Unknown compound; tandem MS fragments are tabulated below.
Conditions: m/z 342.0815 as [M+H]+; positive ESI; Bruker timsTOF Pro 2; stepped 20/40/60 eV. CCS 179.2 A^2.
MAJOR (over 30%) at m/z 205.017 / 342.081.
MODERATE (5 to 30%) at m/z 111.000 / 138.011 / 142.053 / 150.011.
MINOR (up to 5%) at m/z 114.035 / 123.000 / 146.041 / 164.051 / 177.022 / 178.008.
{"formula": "C18H13ClFN3O", "rdbe": "13", "smiles": "c1(F)ccc2c(c1)N(C(=O)c1cnn(-c3ccccc3Cl)c1)CC2"}
